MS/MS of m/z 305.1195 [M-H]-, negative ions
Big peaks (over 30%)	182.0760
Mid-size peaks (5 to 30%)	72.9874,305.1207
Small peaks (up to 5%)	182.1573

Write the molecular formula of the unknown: C13H18N6OS
What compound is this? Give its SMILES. Cn1cc(NC(=O)Nc2nnc(CC3CCCC3)s2)cn1
Proposed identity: 1-[5-(cyclopentylmethyl)-1,3,4-thiadiazol-2-yl]-3-(1-methyl-1H-pyrazol-4-yl)urea
Instrument: Bruker timsTOF Pro 2
Energy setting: 20/40/60 eV combined
Collision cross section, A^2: 182.4
